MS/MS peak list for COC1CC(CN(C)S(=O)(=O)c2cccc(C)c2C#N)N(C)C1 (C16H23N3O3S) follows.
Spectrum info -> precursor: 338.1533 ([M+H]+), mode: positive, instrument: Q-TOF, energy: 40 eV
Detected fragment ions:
{338.154, 2}, {306.128, 3}, {249.070, 4}, {223.055, 4}, {180.012, 7}, {144.056, 3}, {128.107, 100}, {116.050, 7}, {114.092, 30}, {113.084, 3}, {100.076, 3}, {97.076, 8}, {96.081, 47}, {94.066, 13}, {85.065, 5}, {84.081, 3}, {82.065, 24}, {81.057, 9}, {80.050, 3}, {79.054, 3}
CCS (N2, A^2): 170.7
